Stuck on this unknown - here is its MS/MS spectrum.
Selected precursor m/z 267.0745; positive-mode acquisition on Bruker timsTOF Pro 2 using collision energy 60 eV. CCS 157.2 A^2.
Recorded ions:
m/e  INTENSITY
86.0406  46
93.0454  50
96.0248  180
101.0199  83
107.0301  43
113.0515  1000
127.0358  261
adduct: [M+H]+
neutral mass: 266.0667
precursor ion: C13H10F3N2O+
fragments: 127.0358 C7H5F2+, 113.0515 C5H6FN2+, 96.0248 C5H3FN+
formula: C13H9F3N2O
rdbe: 9
groups: amide, benzene ring, pyridine, aryl fluoride
smiles: O=C(Cc1ccc(F)c(F)c1)Nc1ccncc1F
